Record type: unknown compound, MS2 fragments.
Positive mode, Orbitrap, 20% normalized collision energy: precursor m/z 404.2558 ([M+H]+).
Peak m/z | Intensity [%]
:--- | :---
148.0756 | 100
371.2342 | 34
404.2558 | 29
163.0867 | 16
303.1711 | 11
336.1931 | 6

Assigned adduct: [M+H]+. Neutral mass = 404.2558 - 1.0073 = 403.2485 Da.
5 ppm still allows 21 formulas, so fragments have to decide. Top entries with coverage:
C15H33N9O2S +1.8 ppm, 100%
C22H33N3O4 +3.5 ppm, 100%
C20H35F2N3OS +4.1 ppm, 100%
Fragment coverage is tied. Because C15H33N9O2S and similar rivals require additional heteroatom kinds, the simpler C22H33N3O4 is chosen (+3.5 ppm; RDBE 8).
Explaining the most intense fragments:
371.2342 C22H31N2O3+, loss of H3NO
336.1931 C17H26N3O4+, loss of C5H8
303.1711 C17H23N2O3+, loss of C5H11NO
163.0867 C9H11N2O+, loss of C13H23NO3
148.0756 C9H10NO+, loss of C13H24N2O3
Compound: HDAC-IN-3. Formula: C22H33N3O4. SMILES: O=C(CCc1ccc(CNC(C(=O)OC2CCCC2)C2CCCCC2)cn1)NO.
